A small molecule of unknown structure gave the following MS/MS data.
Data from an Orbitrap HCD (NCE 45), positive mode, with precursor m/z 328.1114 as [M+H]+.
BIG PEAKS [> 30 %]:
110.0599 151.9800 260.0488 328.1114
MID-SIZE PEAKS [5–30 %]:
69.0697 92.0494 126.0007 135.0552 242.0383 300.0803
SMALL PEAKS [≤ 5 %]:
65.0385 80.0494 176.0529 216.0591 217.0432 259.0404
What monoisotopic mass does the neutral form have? 327.1041
Calculated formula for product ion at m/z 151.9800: C6H2NO2S+
If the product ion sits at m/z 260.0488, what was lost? C5H8
Anyone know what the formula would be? C17H17N3O2S
Annotation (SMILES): O=c1c2sccc2n(CC2CCC2)c(=O)n1Cc1ccccn1
